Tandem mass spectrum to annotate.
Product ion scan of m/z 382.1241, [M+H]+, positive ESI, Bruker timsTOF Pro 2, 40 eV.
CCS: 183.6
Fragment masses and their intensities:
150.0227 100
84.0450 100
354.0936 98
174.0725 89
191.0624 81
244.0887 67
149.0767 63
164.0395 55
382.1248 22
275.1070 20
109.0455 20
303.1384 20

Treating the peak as [M+H]+ leaves a neutral of 382.1241 - 1.0073 = 381.1168 Da.
10 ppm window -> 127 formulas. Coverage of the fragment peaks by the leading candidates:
C16H18F2N5O2P +0.5 ppm, 100%
C18H16FN7S -1.0 ppm, 100%
C12H15F4N7O3 -1.1 ppm, 97%
C17H20FN3O4S +2.5 ppm, 100%
Equally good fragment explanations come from C17H20FN3O4S and C18H16FN7S. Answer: C17H20FN3O4S, with +2.5 ppm error and RDBE 9.
Identify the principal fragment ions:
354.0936 C15H17FN3O4S+, loss of ethylene (C2H4)
244.0887 C13H11FN3O+, loss of C4H10O3S
191.0624 C10H8FN2O+, loss of C7H13NO3S
150.0227 C4H8NO3S+, loss of C13H13FN2O
84.0450 C4H6NO+, loss of C13H15FN2O3S
Fragment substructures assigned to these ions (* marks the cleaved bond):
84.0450 *C1CN(*)CCO1
The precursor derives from 2-{5-[1-(3-fluorophenyl)cyclobutyl]-1,3,4-oxadiazol-2-yl}-4-methanesulfonylmorpholine (C17H20FN3O4S), SMILES CS(=O)(=O)N1CCOC(c2nnc(C3(c4cccc(F)c4)CCC3)o2)C1.
